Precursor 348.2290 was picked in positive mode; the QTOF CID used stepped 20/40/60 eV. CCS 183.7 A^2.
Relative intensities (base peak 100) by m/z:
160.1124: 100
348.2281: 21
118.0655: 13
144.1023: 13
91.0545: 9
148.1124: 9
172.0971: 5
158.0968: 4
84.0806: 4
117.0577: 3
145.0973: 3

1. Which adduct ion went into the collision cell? [M+H]+
2. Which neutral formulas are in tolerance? C19H29N3O3 (+2.4 ppm), C19H32ClF2N (+7.5 ppm), C17H28F3N3O (+9.4 ppm); 19 CHNOPSFCl formulas within 10 ppm
3. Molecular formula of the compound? C19H29N3O3
4. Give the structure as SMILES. COCC(=O)NC(C(=O)NCc1ccccc1N1CCCC1)C(C)C
5. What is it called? (2S)-2-(2-methoxyacetamido)-3-methyl-N-{[2-(pyrrolidin-1-yl)phenyl]methyl}butanamide
